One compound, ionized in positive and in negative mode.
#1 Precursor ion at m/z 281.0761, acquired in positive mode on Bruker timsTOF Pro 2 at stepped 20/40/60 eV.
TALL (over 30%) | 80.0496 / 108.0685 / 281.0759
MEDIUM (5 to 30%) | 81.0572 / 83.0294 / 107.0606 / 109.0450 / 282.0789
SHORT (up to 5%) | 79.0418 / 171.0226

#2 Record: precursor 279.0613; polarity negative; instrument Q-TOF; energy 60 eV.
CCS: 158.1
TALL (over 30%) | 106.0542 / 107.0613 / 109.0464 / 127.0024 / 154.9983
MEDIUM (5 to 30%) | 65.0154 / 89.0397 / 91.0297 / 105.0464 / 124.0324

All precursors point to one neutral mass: 280.0688 from 281.0761 as [M+H]+, 280.0686 from 279.0613 as [M-H]-.
FORMULA	C13H13FN2O2S
FRAGMENTS	from the [M+H]+ precursor, 171.0226 C6H7N2O2S+, 109.0450 C7H6F+, 108.0685 C6H8N2+, 107.0606 C6H7N2+, 80.0496 C5H6N+
SMILES	c1(C)cc(F)ccc1S(=O)(=O)Nc1ccncc1C
